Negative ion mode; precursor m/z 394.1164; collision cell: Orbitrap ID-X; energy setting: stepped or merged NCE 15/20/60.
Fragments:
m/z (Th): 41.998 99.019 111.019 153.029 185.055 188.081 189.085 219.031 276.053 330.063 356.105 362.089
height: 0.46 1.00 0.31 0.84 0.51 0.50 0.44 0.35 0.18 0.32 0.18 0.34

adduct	[M-H]-
neutral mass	395.1248
precursor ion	C18H21ClN3O5-
fragments	362.089 C17H17ClN3O4-, 330.063 C16H13ClN3O3-, 276.053 C13H11ClN3O2-, 185.055 C7H9N2O4-, 153.029 C6H5N2O3-, 111.019 C4H3N2O2-, 99.019 C3H3N2O2-, 41.998 CNO-
neutral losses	CH4O (methanol) to 362.089
diagnostic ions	41.998 = cyanate
formula	C18H22ClN3O5
rdbe	9
groups	ester; methoxy; urea; benzene ring; indole; aryl chloride
smiles	COC(=O)CCC(NC(=O)NCCc1c[nH]c2ccc(Cl)cc12)C(=O)OC
